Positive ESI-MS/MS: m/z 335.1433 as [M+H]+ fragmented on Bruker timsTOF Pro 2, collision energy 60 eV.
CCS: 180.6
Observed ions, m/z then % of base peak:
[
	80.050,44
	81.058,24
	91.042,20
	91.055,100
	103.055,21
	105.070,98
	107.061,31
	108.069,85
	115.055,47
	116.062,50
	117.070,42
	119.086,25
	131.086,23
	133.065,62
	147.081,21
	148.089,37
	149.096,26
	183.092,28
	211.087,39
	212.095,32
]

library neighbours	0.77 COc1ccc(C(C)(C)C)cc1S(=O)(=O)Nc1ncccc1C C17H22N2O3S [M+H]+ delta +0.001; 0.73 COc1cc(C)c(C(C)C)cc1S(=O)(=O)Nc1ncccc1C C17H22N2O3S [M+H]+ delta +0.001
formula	C17H22N2O3S
fragments	149.096 C10H13O+, 148.089 C10H12O+, 117.070 C9H9+, 108.069 C6H8N2+, 107.061 C6H7N2+, 105.070 C8H9+, 91.055 C7H7+, 80.050 C5H6N+
name	4-methoxy-2-methyl-N-(3-methylpyridin-2-yl)-5-(propan-2-yl)benzene-1-sulfonamide
smiles	COc1cc(C)c(S(=O)(=O)Nc2ncccc2C)cc1C(C)C
